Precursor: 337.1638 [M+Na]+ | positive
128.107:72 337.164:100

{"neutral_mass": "314.1743", "candidate_formulas": "C9H24ClFN8O (+0.1 ppm), C17H22N4O2 (+1.0 ppm), C14H23FN4O3 (-2.7 ppm), C14H26ClF3N2 (+2.9 ppm), C9H26N6O4S (+3.0 ppm); 14 CHNOPSFCl formulas within 5 ppm", "formula": "C17H22N4O2", "rdbe": "9", "smiles": "C(c1ccc(C(=O)N2CCC3(CCCC3)CC2)o1)n1ccnn1", "instrument": "Orbitrap ID-X", "collision_energy": "NCE 20"}
